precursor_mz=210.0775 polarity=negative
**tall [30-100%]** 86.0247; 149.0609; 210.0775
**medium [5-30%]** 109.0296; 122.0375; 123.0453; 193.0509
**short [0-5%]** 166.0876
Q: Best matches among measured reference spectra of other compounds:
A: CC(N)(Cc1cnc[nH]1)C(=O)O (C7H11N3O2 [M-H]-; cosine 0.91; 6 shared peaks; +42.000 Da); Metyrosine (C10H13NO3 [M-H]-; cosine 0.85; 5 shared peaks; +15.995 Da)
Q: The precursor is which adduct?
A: [M-H]-
Q: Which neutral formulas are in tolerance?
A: C10H13NO4 (+1.5 ppm), C8H15F2NOS (+2.5 ppm), C7H14FNO5 (-3.9 ppm), C11H9N5 (-4.8 ppm)
Q: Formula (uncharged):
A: C10H13NO4
Q: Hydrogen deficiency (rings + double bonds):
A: 5
Q: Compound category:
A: Phenylpropanoids and polyketides > Phenylpropanoic acids
Q: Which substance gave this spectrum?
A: methyldopa
Q: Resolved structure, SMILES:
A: CC(N)(Cc1ccc(O)c(O)c1)C(=O)O
Q: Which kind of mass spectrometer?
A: Orbitrap ID-X
Q: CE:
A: NCE 20
